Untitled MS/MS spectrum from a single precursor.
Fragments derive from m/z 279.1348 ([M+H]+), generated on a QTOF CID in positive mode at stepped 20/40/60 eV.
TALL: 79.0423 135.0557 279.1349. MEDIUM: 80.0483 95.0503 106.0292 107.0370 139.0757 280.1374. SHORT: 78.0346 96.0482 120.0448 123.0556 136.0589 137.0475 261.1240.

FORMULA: C14H18N2O4
SMILES: O=C(NCC(C(=O)O)C1CCOCC1)c1ccncc1
NAME: 2-(oxan-4-yl)-3-[(pyridin-4-yl)formamido]propanoic acid
